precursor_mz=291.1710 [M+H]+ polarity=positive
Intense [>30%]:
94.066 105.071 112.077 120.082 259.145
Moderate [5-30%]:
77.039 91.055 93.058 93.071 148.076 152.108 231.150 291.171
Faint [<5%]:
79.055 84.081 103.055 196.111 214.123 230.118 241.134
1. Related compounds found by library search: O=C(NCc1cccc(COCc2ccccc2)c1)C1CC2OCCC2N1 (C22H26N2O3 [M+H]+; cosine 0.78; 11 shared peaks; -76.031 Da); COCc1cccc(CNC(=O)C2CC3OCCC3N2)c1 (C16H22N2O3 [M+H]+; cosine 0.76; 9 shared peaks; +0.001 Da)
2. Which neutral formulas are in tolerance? C16H22N2O3 (+2.3 ppm), C14H24F2N2S (+3.1 ppm), C16H22F4 (-7.0 ppm); 14 CHNOPSFCl formulas within 10 ppm
3. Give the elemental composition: C16H22N2O3
4. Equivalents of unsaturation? 7
5. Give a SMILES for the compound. C1C(C(=O)NCc2ccccc2COC)NC2CCOC12
6. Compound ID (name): rac-(3aR,5R,6aR)-N-{[2-(methoxymethyl)phenyl]methyl}-hexahydro-2H-furo[3,2-b]pyrrole-5-carboxamide
7. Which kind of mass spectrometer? Bruker timsTOF Pro 2
8. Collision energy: 20/40/60 eV combined
9. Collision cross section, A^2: 167.2
